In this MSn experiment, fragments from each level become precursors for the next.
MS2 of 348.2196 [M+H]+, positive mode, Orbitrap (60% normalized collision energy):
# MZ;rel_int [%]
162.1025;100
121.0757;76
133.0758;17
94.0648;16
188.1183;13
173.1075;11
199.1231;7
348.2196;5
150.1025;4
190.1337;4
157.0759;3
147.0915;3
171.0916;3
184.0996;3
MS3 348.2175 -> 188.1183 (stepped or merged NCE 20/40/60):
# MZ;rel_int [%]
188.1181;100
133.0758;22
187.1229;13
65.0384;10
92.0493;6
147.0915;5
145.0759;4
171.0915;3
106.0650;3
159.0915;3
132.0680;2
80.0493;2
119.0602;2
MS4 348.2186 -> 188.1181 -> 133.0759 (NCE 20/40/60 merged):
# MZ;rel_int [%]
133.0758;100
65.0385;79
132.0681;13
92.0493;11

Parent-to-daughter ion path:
C21H26N5+ -(C10H12N2)-> C11H14N3+ -(C3H5N)-> C8H9N2+
1. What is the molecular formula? C21H25N5
2. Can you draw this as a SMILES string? Cc1nc2c(c(N3CC(n4c(C(C)C)nc5ccccc54)C3)n1)CCC2
